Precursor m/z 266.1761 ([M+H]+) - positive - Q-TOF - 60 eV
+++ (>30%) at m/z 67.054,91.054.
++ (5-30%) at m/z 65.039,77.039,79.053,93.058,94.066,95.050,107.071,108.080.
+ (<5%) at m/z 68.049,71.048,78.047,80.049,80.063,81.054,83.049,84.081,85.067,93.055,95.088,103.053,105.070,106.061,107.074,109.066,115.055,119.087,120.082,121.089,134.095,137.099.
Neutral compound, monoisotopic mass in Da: 265.1678. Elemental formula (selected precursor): C15H24NO3+. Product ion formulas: 95.050 C6H7O+, 91.054 C7H7+, 77.039 C6H5+, 67.054 C5H7+, 65.039 C5H5+. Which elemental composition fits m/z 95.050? C6H7O+. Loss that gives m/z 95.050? C9H17NO2. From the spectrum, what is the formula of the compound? C15H23NO3. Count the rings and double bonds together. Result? 5. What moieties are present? amide. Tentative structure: O=C(C1CCCOC1)N1CC2(CCCO2)C1C1CC1.
